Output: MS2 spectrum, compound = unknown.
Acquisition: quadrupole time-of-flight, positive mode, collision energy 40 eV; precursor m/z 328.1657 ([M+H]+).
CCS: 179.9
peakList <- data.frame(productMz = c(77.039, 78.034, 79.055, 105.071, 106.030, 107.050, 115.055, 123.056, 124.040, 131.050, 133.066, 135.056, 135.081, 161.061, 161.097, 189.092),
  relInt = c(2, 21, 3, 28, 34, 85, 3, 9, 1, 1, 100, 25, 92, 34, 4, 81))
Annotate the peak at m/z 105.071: C8H9+
Lost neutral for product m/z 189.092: C6H9N3O
Q: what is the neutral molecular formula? C18H21N3O3
Rings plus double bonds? 10
Functional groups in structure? amide; benzene ring; pyridine
Deduced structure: CCOc1ccc(CC(CNC(=O)c2ccccn2)C(N)=O)cc1
